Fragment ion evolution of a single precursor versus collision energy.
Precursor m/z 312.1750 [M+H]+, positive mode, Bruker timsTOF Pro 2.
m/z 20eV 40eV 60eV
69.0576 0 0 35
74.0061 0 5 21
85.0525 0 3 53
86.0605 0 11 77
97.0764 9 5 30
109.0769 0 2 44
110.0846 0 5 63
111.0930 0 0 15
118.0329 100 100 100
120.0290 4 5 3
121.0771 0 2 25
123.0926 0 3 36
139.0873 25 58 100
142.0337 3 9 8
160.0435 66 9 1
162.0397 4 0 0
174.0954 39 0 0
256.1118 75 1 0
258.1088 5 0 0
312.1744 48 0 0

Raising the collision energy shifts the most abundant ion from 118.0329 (C4H8NOS+) to 139.0873 (C7H11N2O+).
FRAGMENTS: 256.1118 C11H18N3O2S+; 174.0954 C8H16NOS+; 160.0435 C6H10NO2S+; 139.0873 C7H11N2O+; 123.0926 C7H11N2+; 121.0771 C7H9N2+; 118.0329 C4H8NOS+; 111.0930 C6H11N2+
FORMULA: C15H25N3O2S
SMILES: Cc1n[nH]c(C)c1C1COCCN1C(=O)CSC(C)(C)C
